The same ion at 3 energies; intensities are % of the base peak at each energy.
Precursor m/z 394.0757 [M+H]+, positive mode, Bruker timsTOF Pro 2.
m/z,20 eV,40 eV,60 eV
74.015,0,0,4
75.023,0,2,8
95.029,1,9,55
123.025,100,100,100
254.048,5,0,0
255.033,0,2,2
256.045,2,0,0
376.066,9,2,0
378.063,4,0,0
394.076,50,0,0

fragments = 123.025 C7H4FO+; 95.029 C6H4F+
formula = C21H13ClFN3O2
smiles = O=C(Nc1ccc(Cl)cc1-c1nc2ccccc2nc1O)c1ccc(F)cc1
